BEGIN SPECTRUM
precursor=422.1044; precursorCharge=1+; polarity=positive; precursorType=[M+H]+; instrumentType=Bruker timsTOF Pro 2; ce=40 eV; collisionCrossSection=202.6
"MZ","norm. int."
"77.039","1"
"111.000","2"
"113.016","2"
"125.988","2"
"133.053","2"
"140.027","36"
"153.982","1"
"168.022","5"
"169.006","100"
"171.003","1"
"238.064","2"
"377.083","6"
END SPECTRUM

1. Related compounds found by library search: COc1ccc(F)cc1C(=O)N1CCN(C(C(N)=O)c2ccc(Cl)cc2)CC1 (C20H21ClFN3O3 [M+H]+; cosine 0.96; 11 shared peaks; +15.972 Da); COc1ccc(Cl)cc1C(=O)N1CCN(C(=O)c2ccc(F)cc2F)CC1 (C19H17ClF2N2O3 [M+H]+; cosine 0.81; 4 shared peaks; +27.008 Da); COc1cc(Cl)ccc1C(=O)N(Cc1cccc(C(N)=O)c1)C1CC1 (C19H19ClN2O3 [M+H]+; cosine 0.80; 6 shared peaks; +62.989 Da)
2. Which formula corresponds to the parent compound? C20H21Cl2N3O3
3. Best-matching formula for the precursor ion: C20H22Cl2N3O3+
4. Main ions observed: 377.083 C19H19Cl2N2O2+; 169.006 C8H6ClO2+; 140.027 C7H7ClN+
5. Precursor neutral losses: CH3NO (formamide (or NH3 + CO)) to 377.083
6. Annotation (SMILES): COc1ccc(Cl)cc1C(=O)N1CCN(C(C(N)=O)c2ccc(Cl)cc2)CC1
